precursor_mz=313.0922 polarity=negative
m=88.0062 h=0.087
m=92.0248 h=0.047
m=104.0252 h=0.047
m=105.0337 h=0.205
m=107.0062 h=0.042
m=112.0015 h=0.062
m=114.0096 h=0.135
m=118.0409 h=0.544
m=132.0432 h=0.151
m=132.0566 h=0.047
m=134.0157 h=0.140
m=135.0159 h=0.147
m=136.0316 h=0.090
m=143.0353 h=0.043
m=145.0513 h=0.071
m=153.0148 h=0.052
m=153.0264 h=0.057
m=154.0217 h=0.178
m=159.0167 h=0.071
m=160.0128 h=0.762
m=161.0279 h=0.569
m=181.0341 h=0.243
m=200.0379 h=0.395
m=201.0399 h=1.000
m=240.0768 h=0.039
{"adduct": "[M-H]-", "neutral_mass": "314.0991", "candidate_formulas": "C14H17F2N2O2P (-0.3 ppm), C13H13F3N4O2 (+1.3 ppm), C17H21Cl2F (-3.0 ppm); 55 CHNOPSFCl formulas within 10 ppm", "formula": "C13H13F3N4O2", "precursor_ion": "C13H12F3N4O2-", "fragments": "201.0399 C7H4F3N4-; 153.0264 C7H3F2N2-; 145.0513 C7H5N4-; 143.0353 C7H3N4-; 118.0409 C6H4N3-", "smiles": "C(F)(F)(F)c1cc2c(N3CCCC(C(=O)O)C3)nccn2n1", "instrument": "Bruker timsTOF Pro 2", "collision_energy": "60 eV", "ccs": "168.2"}
